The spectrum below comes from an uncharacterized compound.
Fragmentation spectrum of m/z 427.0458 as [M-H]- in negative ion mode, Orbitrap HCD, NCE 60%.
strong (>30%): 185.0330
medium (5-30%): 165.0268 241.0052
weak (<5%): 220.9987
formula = C18H10F6N4S
smiles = FC(F)(F)c1ccc(Nc2nc(-c3c(C(F)(F)F)nc4ccccn34)cs2)cc1
name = Antitumor Compound 1
